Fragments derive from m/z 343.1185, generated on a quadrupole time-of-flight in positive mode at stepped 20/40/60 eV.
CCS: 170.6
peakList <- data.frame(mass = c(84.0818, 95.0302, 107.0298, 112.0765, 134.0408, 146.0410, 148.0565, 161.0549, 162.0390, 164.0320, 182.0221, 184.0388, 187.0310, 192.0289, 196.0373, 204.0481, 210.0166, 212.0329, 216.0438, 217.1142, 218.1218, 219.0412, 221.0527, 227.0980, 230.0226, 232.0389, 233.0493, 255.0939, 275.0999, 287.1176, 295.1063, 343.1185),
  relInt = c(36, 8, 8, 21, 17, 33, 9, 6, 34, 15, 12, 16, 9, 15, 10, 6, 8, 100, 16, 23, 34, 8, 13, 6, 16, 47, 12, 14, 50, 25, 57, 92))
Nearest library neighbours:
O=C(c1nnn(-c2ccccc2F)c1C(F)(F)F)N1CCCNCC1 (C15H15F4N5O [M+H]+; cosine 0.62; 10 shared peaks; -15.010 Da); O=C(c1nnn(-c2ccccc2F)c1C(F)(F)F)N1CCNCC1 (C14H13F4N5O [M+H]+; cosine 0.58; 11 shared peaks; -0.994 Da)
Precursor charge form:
[M+H]+
Formula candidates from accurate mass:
C13H19F4N2O2P (-2.3 ppm), C15H14F4N4O (+2.5 ppm), C16H10N10 (+6.5 ppm), C17H17F3O4 (+9.7 ppm), C23H18OS (+9.9 ppm); 80 CHNOPSFCl formulas within 10 ppm
Composition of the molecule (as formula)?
C15H14F4N4O
Annotate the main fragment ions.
112.0765 C6H10NO+; 84.0818 C5H10N+
Functional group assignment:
amide; benzene ring; piperidine; trifluoromethyl; aryl fluoride
Proposed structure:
O=C(c1nnn(-c2ccc(F)cc2)c1C(F)(F)F)N1CCCCC1
